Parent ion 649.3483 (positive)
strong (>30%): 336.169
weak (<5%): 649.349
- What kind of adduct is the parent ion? [2M+Na]+
- Molecular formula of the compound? C18H23N3O2
- Fragmentation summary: 336.169 C18H23N3NaO2+
- Instrument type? Bruker timsTOF Pro 2
- Collision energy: stepped 20/40/60 eV
- CCS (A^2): 273.4
